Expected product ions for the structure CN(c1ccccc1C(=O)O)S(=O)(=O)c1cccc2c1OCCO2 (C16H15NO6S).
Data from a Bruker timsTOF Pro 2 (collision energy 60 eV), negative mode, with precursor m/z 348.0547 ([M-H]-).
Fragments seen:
106.0668:39[C7H8N-] 108.0218:3[C6H4O2-] 133.0291:2[C8H5O2-] 135.0452:5[C8H7O2-] 153.0584:3 181.0536:100 196.0770:4 198.0567:14 214.0875:3 245.0155:6
